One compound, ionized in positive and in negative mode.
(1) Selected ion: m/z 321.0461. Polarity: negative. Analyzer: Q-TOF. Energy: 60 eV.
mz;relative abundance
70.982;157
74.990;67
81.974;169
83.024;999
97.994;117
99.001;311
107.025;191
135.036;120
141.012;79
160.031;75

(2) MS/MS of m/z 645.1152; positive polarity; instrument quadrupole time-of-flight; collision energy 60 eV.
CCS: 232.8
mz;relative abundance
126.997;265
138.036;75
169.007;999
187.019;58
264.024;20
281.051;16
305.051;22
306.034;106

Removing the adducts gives 322.0534 from 321.0461 as [M-H]-, 322.0540 from 645.1152 as [2M+H]+.
Question: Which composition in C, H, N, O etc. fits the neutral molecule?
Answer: C13H11FN4O3S
Question: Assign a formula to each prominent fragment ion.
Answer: from the [2M+H]+ precursor, 306.034 C13H9FN3O3S+
Question: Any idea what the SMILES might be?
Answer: C(=O)(Nc1ccc(F)c(C(N)=O)c1)c1csc(NC(C)=O)n1
